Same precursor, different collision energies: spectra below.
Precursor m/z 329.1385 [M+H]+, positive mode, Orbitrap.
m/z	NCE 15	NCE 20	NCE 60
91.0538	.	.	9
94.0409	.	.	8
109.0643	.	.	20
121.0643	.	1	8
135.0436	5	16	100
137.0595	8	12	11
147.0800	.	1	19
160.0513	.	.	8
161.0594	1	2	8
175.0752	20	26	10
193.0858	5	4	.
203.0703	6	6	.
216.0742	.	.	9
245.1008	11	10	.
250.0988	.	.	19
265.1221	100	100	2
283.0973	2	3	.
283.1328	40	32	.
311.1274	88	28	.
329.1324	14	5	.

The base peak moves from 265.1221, C18H17O2+, at the lowest energy to 135.0436, C8H7O2+, at the highest.
{"fragments": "311.1274 C19H19O4+; 283.1328 C18H19O3+; 265.1221 C18H17O2+; 250.0988 C17H14O2+; 175.0752 C11H11O2+; 147.0800 C10H11O+; 137.0595 C8H9O2+; 135.0436 C8H7O2+", "formula": "C19H20O5", "class": "Stilbenes", "smiles": "COc1ccc(C(=O)C(CCC(=O)O)c2ccc(OC)cc2)cc1", "name": "4,5-bis(4-methoxyphenyl)-5-oxopentanoic acid"}
